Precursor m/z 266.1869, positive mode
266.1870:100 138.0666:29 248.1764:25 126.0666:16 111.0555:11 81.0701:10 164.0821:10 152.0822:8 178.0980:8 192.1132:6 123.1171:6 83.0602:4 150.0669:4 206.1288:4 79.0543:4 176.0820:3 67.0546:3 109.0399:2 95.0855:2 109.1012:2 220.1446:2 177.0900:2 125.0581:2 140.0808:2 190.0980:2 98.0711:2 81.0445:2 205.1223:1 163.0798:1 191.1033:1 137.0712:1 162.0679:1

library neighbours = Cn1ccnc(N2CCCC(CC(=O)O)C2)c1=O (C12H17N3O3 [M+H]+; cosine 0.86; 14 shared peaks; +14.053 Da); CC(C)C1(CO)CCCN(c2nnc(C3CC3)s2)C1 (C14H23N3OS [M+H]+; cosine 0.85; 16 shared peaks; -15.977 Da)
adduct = [M+H]+
formula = C14H23N3O2
precursor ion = C14H24N3O2+
smiles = c1cn(C)c(=O)c(N2CCCC(CO)(C(C)C)C2)n1
instrument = Bruker timsTOF Pro 2
collision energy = 20/40/60 eV combined
ccs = 159.2
